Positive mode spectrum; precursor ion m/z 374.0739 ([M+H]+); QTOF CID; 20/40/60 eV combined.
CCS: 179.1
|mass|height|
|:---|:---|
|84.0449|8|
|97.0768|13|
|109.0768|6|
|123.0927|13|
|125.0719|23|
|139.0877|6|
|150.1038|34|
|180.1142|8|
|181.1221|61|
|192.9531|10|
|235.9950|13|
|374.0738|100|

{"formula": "C15H17ClFN3O3S", "smiles": "c1(Cl)cccc(F)c1S(=O)(=O)N1CCOC(c2cnn(CC)c2)C1", "name": "4-(2-chloro-6-fluorobenzenesulfonyl)-2-(1-ethyl-1H-pyrazol-4-yl)morpholine"}
